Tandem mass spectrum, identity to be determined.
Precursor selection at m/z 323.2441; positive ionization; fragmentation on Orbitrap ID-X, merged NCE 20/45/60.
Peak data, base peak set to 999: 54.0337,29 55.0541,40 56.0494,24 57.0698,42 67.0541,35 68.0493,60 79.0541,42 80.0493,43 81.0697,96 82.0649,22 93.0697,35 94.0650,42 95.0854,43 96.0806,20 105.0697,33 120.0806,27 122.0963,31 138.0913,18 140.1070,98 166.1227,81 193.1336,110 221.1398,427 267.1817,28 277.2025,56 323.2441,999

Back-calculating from [M+H]+, 323.2441 - 1.0073 yields a neutral mass of 322.2368 Da.
Got 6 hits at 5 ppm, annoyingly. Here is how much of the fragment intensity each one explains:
C17H30N4O2 -0.2 ppm, 100%
C12H31ClN8 +2.5 ppm, 47%
C10H27FN10O +4.6 ppm, 74%
The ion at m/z 267.1817 discriminates the candidates: C17H30N4O2 gives C13H23N4O2+, while C10H27FN10O offers no subformula.
The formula C17H30N4O2 best accounts for the observed fragments, at -0.2 ppm and RDBE 5.
Assign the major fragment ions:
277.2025 C15H25N4O+, loss of ethanol (C2H6O)
221.1398 C11H17N4O+, loss of C6H14O
140.1070 C8H14NO+, loss of C9H17N3O
95.0854 C7H11+, loss of C10H20N4O2
81.0697 C6H9+, loss of C11H22N4O2
80.0493 C5H6N+, loss of C12H25N3O2
68.0493 C4H6N+, loss of C13H25N3O2
Record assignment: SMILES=CCOCc1nnc(N2CCC(C3CCOC3)C2)n1CC(C)C; formula=C17H30N4O2
Similar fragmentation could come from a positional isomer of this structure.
